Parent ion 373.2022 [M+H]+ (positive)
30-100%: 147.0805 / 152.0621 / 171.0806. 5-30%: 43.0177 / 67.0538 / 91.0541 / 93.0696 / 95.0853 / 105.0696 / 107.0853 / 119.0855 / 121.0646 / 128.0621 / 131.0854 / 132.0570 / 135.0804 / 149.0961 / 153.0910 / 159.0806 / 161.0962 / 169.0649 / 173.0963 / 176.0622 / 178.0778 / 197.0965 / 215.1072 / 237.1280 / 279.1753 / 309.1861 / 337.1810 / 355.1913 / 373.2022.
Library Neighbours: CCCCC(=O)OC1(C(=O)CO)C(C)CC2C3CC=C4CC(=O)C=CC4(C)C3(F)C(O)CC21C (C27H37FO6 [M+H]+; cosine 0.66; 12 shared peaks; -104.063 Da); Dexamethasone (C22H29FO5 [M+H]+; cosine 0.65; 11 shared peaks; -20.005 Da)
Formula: C22H28O5
Smiles: CC1CC2C3CCC4=CC(=O)C=CC4(C)C3C(=O)CC2(C)C1(O)C(=O)CO
Name: meprednisone
Instrument: Orbitrap ID-X, MSn scans merged into one pseudo-MS2
Collision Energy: stepped or merged NCE 15/20/40/60
